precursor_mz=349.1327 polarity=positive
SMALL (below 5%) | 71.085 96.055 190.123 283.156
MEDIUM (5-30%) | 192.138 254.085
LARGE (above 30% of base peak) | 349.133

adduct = [M+H]+
formula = C16H20N4O3S
groups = amide; sulfonamide; benzene ring; pyrimidine
smiles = CCC(C)(C)C(=O)Nc1ccc(S(=O)(=O)Nc2ncccn2)cc1
instrument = Orbitrap ID-X
collision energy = NCE 20%
